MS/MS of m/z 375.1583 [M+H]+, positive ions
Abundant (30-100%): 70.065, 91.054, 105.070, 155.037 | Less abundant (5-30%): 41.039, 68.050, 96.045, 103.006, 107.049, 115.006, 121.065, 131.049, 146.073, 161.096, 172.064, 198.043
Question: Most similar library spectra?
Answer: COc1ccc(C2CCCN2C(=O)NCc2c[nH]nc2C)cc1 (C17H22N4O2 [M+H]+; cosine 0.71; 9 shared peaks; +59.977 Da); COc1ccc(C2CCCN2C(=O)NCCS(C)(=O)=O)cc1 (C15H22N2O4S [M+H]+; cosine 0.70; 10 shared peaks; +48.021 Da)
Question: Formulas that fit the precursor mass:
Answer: C19H23ClN4O2 (+0.2 ppm), C11H25Cl2FN8O (-0.6 ppm), C25H23FS (+1.5 ppm), C15H16F2N10 (-4.6 ppm); 52 CHNOPSFCl formulas within 5 ppm
Question: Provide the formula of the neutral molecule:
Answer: C19H23ClN4O2
Question: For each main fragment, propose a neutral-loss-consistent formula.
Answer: 155.037 C7H8ClN2+, 105.070 C8H9+, 70.065 C4H8N+
Question: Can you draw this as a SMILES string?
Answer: COc1ccccc1C1(CNC(=O)N2CCC(n3cc(Cl)cn3)C2)CC1
Question: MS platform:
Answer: Orbitrap ID-X
Question: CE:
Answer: NCE 60
